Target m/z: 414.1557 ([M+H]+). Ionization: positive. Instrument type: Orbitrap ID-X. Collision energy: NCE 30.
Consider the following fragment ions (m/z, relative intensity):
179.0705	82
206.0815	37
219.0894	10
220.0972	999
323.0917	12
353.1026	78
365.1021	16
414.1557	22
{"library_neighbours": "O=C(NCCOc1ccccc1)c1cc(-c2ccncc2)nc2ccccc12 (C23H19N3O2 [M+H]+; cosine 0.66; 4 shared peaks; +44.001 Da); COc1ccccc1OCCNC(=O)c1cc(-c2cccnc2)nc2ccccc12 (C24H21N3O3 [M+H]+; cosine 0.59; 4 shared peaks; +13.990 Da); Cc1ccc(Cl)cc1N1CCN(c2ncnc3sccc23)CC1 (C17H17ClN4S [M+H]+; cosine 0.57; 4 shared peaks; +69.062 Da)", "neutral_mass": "413.1475", "formula": "C22H23NO7", "precursor_ion": "C22H24NO7+", "fragments": "353.1026 C20H17O6+; 220.0972 C12H14NO3+; 206.0815 C11H12NO3+; 179.0705 C10H11O3+", "class": "Alkaloids and derivatives / Phthalide isoquinolines", "smiles": "COc1ccc2c(c1OC)C(=O)OC2C1c2c(cc3c(c2OC)OCO3)CCN1C", "name": "noscapine", "main_family": "Papaveraceae"}
